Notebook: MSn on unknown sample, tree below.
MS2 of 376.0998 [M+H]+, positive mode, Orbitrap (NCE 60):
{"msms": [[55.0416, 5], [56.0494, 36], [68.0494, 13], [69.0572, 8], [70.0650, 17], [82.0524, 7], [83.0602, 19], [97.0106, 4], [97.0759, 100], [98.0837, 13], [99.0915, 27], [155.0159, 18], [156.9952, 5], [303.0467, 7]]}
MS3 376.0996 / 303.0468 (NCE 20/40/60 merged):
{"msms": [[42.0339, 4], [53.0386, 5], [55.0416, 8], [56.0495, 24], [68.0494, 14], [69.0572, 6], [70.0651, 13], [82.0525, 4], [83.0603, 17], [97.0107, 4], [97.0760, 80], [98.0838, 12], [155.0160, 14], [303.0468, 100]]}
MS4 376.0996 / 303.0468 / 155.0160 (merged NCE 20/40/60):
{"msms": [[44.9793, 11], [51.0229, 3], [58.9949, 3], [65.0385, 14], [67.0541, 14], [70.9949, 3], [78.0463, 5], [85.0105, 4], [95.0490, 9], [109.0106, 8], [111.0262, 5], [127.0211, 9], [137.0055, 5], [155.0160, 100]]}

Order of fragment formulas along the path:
C14H22N3O5S2+, minus C3H7NO gives C11H15N2O4S2+
1. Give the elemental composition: C14H21N3O5S2
2. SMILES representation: CCNC(=O)CN1CCN(S(=O)(=O)c2cc(C(=O)O)sc2C)CC1
